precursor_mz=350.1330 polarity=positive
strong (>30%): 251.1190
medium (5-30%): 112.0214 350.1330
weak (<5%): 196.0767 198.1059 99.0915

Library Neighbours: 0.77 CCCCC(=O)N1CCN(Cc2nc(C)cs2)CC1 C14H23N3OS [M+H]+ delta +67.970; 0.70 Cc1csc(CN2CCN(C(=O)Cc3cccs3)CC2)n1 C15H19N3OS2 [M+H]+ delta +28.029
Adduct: [M+H]+
Neutral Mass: 349.1260
Formula: C17H20FN3O2S
Smiles: Cc1csc(CN2CCN(C(=O)COc3ccccc3F)CC2)n1
Instrument: Orbitrap ID-X
Collision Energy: NCE 30%
